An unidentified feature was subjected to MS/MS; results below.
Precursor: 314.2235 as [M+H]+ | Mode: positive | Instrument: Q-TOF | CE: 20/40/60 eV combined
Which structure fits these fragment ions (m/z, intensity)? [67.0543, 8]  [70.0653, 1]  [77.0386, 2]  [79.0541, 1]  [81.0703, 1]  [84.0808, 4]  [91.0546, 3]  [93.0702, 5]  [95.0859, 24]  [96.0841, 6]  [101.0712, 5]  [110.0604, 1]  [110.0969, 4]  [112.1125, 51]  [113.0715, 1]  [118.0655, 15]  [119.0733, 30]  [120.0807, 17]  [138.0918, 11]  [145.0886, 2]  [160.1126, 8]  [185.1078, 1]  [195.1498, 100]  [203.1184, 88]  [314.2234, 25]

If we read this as [M+H]+, the neutral should be 314.2235 - 1.0073 = 313.2162 Da.
There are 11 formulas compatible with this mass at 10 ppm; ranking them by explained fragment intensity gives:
C19H27N3O +2.6 ppm, 94%
C9H25F2N9O +3.9 ppm, 78%
C16H28FN3O2 -1.1 ppm, 65%
Fragments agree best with C19H27N3O, which has 8 rings plus double bonds and a +2.6 ppm error.
Going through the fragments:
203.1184 C12H15N2O+, loss of C7H13N
195.1498 C11H19N2O+, loss of C8H9N
138.0918 C8H12NO+, loss of C11H16N2
120.0807 C8H10N+, loss of C11H18N2O
119.0733 C8H9N+, loss of C11H19N2O
118.0655 C8H8N+, loss of C11H20N2O
112.1125 C7H14N+, loss of C12H14N2O
95.0859 C7H11+, loss of C12H17N3O
67.0543 C5H7+, loss of C14H21N3O
Structural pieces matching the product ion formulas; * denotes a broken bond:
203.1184 *C(=O)NCC(C)N1CCc2ccccc21
195.1498 *C(C)CNC(=O)N1CCCC2(CC2)C1
138.0918 *C(=O)N1CCCC2(CC2)C1
120.0807 *N1CCc2ccccc21
Conclusion: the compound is C1Cc2ccccc2N1C(C)CNC(=O)N1CCCC2(CC2)C1, formula C19H27N3O.
